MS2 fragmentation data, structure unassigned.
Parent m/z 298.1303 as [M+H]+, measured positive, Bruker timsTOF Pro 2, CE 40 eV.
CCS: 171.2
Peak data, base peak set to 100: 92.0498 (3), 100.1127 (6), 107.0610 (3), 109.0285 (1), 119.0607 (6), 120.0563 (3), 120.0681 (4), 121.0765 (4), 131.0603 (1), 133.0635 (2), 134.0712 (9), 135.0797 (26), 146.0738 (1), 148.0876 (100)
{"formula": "C15H15N5O2", "groups": "tertiary amine; furan; pyrimidine", "smiles": "Cc1ccoc1-c1nnc(CN2CCc3cncnc3C2)o1"}
